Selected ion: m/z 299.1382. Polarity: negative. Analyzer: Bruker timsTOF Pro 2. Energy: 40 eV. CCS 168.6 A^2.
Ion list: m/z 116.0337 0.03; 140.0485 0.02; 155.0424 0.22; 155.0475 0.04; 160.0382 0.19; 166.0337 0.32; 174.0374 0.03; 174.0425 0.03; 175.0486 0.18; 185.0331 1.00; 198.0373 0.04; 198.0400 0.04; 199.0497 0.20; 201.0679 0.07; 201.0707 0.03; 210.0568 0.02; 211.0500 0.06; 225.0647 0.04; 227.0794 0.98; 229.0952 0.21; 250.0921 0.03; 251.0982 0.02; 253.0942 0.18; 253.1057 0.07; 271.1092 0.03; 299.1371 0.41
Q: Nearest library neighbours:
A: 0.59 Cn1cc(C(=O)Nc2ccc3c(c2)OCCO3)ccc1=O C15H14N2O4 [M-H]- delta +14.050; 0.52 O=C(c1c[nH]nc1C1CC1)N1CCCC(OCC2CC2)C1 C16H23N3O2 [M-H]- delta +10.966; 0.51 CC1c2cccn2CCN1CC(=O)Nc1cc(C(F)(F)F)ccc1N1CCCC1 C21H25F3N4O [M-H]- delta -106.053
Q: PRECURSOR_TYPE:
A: [M-H]-
Q: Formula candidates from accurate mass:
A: C17H23ClF2 (-0.5 ppm), C15H19F3N2O (+1.8 ppm), C11H26Cl2N4O (-9.6 ppm); 30 CHNOPSFCl formulas within 10 ppm
Q: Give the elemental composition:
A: C15H19F3N2O
Q: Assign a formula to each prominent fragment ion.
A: 229.0952 C11H12F3N2-, 227.0794 C11H10F3N2-, 185.0331 C8H4F3N2-, 166.0337 C8H4F2N2-, 155.0424 C7H5F2N2-
Q: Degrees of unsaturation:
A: 6
Q: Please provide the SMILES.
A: CC(C)C(=O)Nc1cc(C(F)(F)F)ccc1N1CCCC1
